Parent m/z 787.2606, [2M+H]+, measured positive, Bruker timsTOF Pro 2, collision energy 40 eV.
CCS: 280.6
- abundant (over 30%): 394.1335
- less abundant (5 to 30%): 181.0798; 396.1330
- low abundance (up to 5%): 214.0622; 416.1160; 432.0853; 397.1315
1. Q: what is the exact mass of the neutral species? 393.1259
2. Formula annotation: C20H19N5O2S
3. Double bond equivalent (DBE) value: 14
4. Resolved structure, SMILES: CC(C)c1nn(C)c2sc(C(=O)Nc3cccc(Oc4cccnn4)c3)cc12
5. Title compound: 1-methyl-3-(propan-2-yl)-N-[3-(pyridazin-3-yloxy)phenyl]-1H-thieno[2,3-c]pyrazole-5-carboxamide
